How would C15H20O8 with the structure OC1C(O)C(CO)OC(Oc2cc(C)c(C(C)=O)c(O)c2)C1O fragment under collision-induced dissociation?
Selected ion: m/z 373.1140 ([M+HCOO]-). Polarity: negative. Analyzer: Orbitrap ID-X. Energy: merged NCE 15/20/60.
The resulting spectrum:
MAJOR (above 30% of base peak): 165.0555 327.1063 | MODERATE (5-30%): 79.0550 121.0657 123.0451 | MINOR (below 5%): 149.0244
